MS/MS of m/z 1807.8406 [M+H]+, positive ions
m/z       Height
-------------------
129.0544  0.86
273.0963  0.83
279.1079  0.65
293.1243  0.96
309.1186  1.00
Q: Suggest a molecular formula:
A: C82H134O43
Q: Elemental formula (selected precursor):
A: C82H135O43+
Q: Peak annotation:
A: 309.1186 C12H21O9+, 293.1243 C12H21O8+, 129.0544 C6H9O3+
Q: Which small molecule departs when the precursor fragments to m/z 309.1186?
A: C70H114O34
Q: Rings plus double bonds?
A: 16
Q: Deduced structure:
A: CC1OC(OCC2OC(OC3C(CO)OC(OC4COC(OC5C(O)C(C)OC(OC6C(OC7CCC8(C)C(CCC9(C)C8CC=C8C%10CC(C)(C)CCC%10(C(=O)OC%10OC(COC%11OC(CO)C(OC%12OC(C)C(O)C(O)C%12O)C(O)C%11O)C(O)C(O)C%10O)CCC89C)C7(C)C)OCC(O)C6O)C5O)C(O)C4O)C(O)C3O)C(O)C(O)C2O)C(O)C(O)C1O
Q: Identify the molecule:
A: Clematichinenoside AR
Q: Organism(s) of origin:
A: Clematis chinensis
Q: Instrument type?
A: Orbitrap ID-X
Q: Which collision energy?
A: NCE 20%
